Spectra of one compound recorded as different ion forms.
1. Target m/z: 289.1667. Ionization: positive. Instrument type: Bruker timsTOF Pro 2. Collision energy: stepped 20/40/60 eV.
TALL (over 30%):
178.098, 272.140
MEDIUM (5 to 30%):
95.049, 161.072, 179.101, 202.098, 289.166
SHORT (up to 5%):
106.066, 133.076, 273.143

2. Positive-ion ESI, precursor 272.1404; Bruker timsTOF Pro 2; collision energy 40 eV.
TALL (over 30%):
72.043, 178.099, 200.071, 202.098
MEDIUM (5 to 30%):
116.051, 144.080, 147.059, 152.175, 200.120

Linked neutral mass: 288.1594 from 289.1667 as [M+H]+; 288.1597 from 272.1404 as [M+H-NH3]+
1. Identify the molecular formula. C15H20N4O2
2. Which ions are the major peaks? from the [M+H-NH3]+ precursor, 202.098 C11H12N3O+, 178.099 C9H12N3O+, 144.080 C10H10N+, 116.051 C8H6N+, 72.043 C3H6NO+
3. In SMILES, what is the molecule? CC(C)C#CC(=O)N1CCCCC1c1[nH]ncc1C(N)=O
